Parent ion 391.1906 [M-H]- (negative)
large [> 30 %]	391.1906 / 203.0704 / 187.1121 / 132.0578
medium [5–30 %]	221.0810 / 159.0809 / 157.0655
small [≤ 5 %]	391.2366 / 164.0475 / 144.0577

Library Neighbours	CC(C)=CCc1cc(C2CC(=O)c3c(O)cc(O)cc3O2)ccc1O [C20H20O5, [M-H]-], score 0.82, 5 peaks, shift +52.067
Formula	C25H28O4
Fragments	203.0704 C12H11O3-, 187.1121 C13H15O-, 132.0578 C9H8O-
Rdbe	12
Class	Flavonoids
Np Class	Shikimates and Phenylpropanoids; Flavonoids
Smiles	c1cc(O)c(CC=C(C)C)cc1C1CC(=O)c2ccc(O)c(CC=C(C)C)c2O1
Name	Glabrol
Main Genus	Glycyrrhiza
Instrument	Orbitrap ID-X
Collision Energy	NCE 20/45/60 merged
